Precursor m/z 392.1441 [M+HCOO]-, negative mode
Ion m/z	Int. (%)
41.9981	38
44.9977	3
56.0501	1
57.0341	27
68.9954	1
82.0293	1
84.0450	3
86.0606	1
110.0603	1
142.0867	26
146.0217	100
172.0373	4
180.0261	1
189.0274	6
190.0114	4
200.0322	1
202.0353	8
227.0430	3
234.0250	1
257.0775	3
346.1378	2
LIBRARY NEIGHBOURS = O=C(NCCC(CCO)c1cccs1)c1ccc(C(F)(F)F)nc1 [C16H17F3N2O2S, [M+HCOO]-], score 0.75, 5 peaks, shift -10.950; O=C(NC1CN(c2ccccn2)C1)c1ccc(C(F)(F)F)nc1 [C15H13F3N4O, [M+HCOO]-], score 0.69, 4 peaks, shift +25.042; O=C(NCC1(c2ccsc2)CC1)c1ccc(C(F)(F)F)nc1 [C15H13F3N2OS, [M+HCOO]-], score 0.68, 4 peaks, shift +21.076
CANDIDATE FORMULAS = C15H20F3N3O3 (+0.6 ppm), C8H20F3N9OS (-1.3 ppm), C18H22FN3OS (-2.5 ppm); 29 CHNOPSFCl formulas within 5 ppm
FORMULA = C15H20F3N3O3
FRAGMENTS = 142.0867 C7H12NO2-, 57.0341 C3H5O-, 41.9981 CNO-
RDBE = 6
SMILES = CC1COCC(CO)(CNC(=O)c2ccnc(C(F)(F)F)c2)N1C
INSTRUMENT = Orbitrap ID-X
COLLISION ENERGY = 60% (normalized)
